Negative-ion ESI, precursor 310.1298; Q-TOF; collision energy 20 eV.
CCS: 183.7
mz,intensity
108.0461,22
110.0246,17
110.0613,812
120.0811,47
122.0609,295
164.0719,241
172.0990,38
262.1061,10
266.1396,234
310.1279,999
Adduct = [M-H]-
Formula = C15H21NO6
Name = 2-methyl-5-({3-[(oxolan-2-yl)methoxy]propanamido}methyl)furan-3-carboxylic acid
Smiles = Cc1oc(CNC(=O)CCOCC2CCCO2)cc1C(=O)O
